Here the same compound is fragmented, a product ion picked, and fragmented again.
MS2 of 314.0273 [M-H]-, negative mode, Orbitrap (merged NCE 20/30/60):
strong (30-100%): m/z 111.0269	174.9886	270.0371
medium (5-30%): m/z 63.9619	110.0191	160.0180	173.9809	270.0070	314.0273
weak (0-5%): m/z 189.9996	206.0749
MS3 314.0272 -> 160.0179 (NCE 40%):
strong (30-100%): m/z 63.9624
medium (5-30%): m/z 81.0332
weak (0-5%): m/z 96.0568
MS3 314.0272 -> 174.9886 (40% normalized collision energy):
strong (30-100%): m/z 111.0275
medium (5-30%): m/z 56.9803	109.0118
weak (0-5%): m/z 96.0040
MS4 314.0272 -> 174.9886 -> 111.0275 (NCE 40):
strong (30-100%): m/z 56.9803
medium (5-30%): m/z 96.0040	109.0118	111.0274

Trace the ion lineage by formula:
C11H12N3O4S2- -(C7H6O2S)-> C4H6N3O2S-
C11H12N3O4S2- -(C5H5N3O2)-> C6H7O2S2- -(O2S)-> C6H7S-
Empirical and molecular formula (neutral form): C11H13N3O4S2. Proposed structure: Cc1cc(S(=O)(=O)Nc2cnn(CC(=O)O)c2)c(C)s1.
